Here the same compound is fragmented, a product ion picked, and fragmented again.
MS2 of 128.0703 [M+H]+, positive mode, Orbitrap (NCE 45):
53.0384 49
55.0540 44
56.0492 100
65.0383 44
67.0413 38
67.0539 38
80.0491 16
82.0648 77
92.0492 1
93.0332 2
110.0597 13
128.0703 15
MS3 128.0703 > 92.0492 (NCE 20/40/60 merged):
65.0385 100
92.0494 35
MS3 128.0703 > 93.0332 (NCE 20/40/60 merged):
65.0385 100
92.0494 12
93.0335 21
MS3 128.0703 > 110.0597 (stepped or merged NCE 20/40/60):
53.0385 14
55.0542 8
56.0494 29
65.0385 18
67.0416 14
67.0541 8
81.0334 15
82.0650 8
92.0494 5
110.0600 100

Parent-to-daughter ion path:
C6H10NO2+ -(H4O2)-> C6H6N+
C6H10NO2+ -(H5NO)-> C6H5O+
C6H10NO2+ -(H2O)-> C6H8NO+
Anyone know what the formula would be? C6H9NO2. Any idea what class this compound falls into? Organic acids and derivatives > Carboxylic acids and derivatives. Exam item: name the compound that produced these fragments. 2-Azabicyclo[2.1.1]hexane-1-carboxylic acid. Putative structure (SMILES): O=C(O)C12CC(CN1)C2.
